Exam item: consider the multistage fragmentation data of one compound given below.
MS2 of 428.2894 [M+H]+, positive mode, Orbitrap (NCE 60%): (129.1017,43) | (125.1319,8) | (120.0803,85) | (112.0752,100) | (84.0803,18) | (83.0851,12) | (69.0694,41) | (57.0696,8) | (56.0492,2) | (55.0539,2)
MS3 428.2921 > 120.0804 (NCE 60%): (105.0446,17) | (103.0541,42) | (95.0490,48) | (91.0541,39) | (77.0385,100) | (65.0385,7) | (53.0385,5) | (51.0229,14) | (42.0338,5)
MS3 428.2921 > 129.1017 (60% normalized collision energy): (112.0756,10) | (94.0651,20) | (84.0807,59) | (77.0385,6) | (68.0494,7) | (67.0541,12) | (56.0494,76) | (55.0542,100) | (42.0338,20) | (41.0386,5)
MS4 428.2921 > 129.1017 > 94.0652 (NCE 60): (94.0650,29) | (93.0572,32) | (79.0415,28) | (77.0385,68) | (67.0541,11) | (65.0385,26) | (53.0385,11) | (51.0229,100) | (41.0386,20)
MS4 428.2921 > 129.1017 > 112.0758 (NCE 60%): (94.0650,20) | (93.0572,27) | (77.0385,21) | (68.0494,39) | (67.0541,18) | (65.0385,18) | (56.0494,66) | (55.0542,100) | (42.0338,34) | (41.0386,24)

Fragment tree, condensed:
C25H38N3O3+ -(C17H28N2O3)-> C8H10N+
C25H38N3O3+ -(C19H25NO2)-> C6H13N2O+ -(H5NO)-> C6H8N+
C25H38N3O3+ -(C19H25NO2)-> C6H13N2O+ -(H3N)-> C6H10NO+
Q: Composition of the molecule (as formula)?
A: C25H37N3O3
Q: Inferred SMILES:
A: CC(C)C1CCC(C(=O)NC(Cc2ccccc2)C(=O)N2CCC(C(N)=O)CC2)CC1
